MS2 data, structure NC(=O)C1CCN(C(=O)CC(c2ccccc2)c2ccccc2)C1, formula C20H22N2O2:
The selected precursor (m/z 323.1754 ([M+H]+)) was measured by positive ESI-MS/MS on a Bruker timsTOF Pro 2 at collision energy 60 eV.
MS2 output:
W [below 5%]: 70.0654 [C4H8N+],115.0870 [C5H11N2O+],128.0628,141.0704. M [5-30%]: 86.0605 [C4H8NO+],98.0606 [C5H8NO+],151.0546. S [above 30% of base peak]: 152.0625,165.0703 [C13H9+],167.0863 [C13H11+].
CCS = 179.8
